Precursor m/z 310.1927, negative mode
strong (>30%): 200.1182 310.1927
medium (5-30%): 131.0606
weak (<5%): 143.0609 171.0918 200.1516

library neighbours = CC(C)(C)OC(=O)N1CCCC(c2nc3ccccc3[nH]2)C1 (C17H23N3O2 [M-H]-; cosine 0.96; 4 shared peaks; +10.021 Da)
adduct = [M-H]-
neutral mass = 311.1998
formula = C19H25N3O
rdbe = 9
smiles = O=C(C1CCCCC1)N1CCCC(c2nc3ccccc3[nH]2)C1
instrument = Orbitrap ID-X
collision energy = stepped or merged NCE 20/45/60
